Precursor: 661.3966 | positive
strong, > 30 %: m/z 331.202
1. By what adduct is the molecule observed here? [2M+H]+
2. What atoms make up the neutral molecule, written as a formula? C19H26N2O3
3. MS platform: Bruker timsTOF Pro 2
4. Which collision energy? 20 eV
5. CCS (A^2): 248.2
